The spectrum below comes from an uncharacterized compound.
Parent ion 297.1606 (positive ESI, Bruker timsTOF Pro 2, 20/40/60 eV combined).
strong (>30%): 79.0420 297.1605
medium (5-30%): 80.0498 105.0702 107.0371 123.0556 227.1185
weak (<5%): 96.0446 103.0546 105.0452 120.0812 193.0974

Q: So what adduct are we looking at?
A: [M+H]+
Q: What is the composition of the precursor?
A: C18H21N2O2+
Q: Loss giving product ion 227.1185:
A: C4H6O
Q: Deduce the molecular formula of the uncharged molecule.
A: C18H20N2O2
Q: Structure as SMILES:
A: O=C(c1ccncc1)N(CCc1ccccc1)C1CCOC1
Q: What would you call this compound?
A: N-(oxolan-3-yl)-N-(2-phenylethyl)pyridine-4-carboxamide
